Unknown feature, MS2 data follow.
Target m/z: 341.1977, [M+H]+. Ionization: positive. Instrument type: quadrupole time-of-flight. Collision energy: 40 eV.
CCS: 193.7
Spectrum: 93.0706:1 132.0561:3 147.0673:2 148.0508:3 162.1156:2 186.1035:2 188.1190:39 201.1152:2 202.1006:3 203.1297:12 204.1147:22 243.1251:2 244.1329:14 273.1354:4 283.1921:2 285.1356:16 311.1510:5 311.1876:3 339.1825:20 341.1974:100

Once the [M+H]+ adduct is accounted for, M = 341.1977 - 1.0073 = 340.1904 Da.
10 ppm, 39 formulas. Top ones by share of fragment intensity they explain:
C10H26FN8O2P +1.1 ppm, 95%
C19H24N4O2 +1.5 ppm, 98%
C9H22F2N10O2 +2.6 ppm, 82%
C14H25ClN8 +4.0 ppm, 77%
Most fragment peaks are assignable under C19H24N4O2, so it is kept (+1.5 ppm, RDBE 10).
Fragments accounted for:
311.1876 C18H23N4O+, loss of formaldehyde (CH2O)
311.1510 C17H19N4O2+, loss of C2H6
285.1356 C15H17N4O2+, loss of C4H8
273.1354 C14H17N4O2+, loss of C5H8
203.1297 C11H15N4+, loss of C8H10O2
148.0508 C7H6N3O+, loss of C12H19NO
Cleaved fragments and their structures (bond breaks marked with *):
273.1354 *N(*)c1ccc(-c2noc(C3CC34CCOCC4)n2)cn1
148.0508 *c1ccc(-c2noc(*)n2)cn1
It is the C19H24N4O2 compound drawn as C1CCN(c2ccc(-c3noc(C4CC45CCOCC5)n3)cn2)CC1.
